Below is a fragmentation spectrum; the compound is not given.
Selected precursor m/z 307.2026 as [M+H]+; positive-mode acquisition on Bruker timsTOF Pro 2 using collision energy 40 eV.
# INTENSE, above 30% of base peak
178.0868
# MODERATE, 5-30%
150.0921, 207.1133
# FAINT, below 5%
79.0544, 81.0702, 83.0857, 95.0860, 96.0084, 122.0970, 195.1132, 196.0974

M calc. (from [M+H]+): 307.2026 - 1.0073 = 306.1953 Da
With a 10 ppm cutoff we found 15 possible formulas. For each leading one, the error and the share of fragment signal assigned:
C10H26N8OS +1.0 ppm, 92%
C17H26N2O3 +3.2 ppm, 100%
C12H27ClN6O +6.0 ppm, 93%
C17H26N2O3 was retained as the molecular formula: +3.2 ppm, RDBE 6, best fragment agreement.
Sub-formulas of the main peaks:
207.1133 C11H15N2O2+, loss of C6H12O
178.0868 C10H12NO2+, loss of C7H15NO
150.0921 C9H12NO+, loss of C8H15NO2
96.0084 C4H2NO2+, loss of C13H25NO
95.0860 C7H11+, loss of C10H16N2O3
81.0702 C6H9+, loss of C11H18N2O3
What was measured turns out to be CC1(OC)CCN(C(=O)c2coc(C3CCCCC3)n2)CC1, i.e. C17H26N2O3.
